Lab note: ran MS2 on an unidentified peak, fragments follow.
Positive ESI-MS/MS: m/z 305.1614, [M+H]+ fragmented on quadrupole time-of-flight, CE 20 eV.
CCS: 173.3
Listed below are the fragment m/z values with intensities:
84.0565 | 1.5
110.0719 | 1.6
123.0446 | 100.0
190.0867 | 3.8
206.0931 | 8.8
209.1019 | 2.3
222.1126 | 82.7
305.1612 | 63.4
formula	C15H20N4O3
smiles	COC1CC(c2nncn2C)N(C(=O)c2oc(C)cc2C)C1
